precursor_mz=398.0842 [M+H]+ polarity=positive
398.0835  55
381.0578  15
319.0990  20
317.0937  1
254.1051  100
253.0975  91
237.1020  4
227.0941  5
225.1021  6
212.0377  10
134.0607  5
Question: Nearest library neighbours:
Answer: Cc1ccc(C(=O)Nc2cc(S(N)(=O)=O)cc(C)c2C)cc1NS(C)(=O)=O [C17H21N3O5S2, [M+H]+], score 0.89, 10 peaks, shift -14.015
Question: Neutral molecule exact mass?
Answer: 397.0766
Question: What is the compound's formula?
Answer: C16H19N3O5S2
Question: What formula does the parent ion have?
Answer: C16H20N3O5S2+
Question: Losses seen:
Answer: H3N (ammonia) to 381.0578
Question: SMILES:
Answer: Cc1ccc(C(=O)Nc2ccc(C)c(S(N)(=O)=O)c2)cc1NS(C)(=O)=O
Question: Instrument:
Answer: Bruker timsTOF Pro 2
Question: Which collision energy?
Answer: 20 eV
Question: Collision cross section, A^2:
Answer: 200.6
